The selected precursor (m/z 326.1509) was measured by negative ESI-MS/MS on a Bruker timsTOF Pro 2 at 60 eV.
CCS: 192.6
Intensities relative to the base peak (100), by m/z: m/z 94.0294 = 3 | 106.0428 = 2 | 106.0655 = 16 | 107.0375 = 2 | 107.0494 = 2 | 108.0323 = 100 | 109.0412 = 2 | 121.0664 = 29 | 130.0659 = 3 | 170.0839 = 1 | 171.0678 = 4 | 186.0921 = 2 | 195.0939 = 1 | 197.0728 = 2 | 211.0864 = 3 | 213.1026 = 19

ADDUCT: [M-H]-
FORMULA: C18H21N3O3
SMILES: CC(=O)NCCC(=O)Nc1cccnc1Oc1cccc(C)c1C
